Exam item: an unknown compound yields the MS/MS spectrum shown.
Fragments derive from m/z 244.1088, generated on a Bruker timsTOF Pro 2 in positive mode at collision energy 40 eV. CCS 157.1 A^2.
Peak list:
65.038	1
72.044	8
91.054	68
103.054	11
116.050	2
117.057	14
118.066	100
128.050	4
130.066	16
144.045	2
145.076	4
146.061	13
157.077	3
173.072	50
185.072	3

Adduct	[M+H]+
Formula	C13H13N3O2
Smiles	CNC(=O)Cn1cncc(-c2ccccc2)c1=O
